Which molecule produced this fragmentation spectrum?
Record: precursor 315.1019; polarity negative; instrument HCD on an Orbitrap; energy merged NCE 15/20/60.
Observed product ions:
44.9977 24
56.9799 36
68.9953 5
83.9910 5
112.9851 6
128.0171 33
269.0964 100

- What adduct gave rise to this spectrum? [M+HCOO]-
- Monoisotopic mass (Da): 270.1038
- Parent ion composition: C13H19N2O5S-
- Exercise: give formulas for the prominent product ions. 269.0964 C12H17N2O3S-; 128.0171 C5H6NOS-; 83.9910 C3H2NS-
- Peak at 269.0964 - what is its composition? C12H17N2O3S-
- What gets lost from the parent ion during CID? CH2O2 (formic acid from the adduct) to 269.0964
- Formula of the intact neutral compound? C12H18N2O3S
- Degree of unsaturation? 5
- Please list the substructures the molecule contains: amide, alcohol, thiazole
- Please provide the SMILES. CC(O)c1ncc(C(=O)NC2(C)CCOCC2)s1
